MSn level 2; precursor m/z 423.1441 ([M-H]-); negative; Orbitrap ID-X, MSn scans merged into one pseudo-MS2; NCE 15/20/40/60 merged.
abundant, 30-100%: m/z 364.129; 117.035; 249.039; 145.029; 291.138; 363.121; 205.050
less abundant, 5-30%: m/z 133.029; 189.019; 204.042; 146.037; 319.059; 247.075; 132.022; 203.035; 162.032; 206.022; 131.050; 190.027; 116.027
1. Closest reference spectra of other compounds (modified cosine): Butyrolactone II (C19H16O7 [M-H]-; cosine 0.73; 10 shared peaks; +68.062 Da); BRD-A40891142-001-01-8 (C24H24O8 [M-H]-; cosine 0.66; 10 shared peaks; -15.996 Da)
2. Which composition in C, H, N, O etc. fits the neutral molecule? C24H24O7
3. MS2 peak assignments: 364.129 C22H20O5-; 249.039 C12H9O6-; 117.035 C8H5O-
4. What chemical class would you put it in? Fatty acid esters
5. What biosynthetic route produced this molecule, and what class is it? Shikimates and Phenylpropanoids > Lignans
6. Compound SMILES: COC(=O)C1(Cc2ccc(O)c(CC=C(C)C)c2)OC(=O)C(O)=C1c1ccc(O)cc1
7. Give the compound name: butyrolactone i
8. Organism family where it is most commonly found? Trichocomaceae
